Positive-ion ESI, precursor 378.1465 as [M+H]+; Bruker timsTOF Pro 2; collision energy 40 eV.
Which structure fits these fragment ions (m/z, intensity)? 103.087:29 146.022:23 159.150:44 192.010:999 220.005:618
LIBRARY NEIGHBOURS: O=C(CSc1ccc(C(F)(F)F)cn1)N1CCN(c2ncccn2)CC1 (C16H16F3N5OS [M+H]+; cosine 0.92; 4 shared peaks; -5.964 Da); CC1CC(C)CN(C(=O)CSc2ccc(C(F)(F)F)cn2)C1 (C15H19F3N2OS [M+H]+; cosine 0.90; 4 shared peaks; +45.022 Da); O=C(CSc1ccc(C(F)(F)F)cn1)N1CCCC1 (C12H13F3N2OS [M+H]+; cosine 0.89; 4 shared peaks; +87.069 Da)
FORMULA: C16H22F3N3O2S
FRAGMENTS: 220.005 C8H5F3NOS+, 192.010 C7H5F3NS+, 159.150 C8H19N2O+
GROUPS: amide; thioether; pyridine; trifluoromethyl
SMILES: CCN(CC(=O)NC(C)(C)C)C(=O)CSc1ccc(C(F)(F)F)cn1
